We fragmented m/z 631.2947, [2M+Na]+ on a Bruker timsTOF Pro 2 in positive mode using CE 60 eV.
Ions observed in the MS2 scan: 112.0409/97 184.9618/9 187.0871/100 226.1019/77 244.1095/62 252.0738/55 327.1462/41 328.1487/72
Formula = C15H20N4O3
Smiles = CC(O)CNC(=O)NCC(C)c1nc(-c2ccccc2)no1
Name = 3-[(2R)-2-hydroxypropyl]-1-[2-(3-phenyl-1,2,4-oxadiazol-5-yl)propyl]urea
